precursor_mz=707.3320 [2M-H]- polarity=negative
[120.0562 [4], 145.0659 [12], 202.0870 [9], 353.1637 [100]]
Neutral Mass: 354.1692
Formula: C19H22N4O3
Groups: amide; benzene ring; furan
Smiles: CCc1c(C(=O)N(C)CC2OCCC2c2ncn[nH]2)oc2ccccc12
Name: 3-ethyl-N-methyl-N-{[(2S,3S)-3-(1H-1,2,4-triazol-5-yl)oxolan-2-yl]methyl}-1-benzofuran-2-carboxamide
Instrument: Bruker timsTOF Pro 2
Collision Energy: stepped 20/40/60 eV
Ccs: 255.8
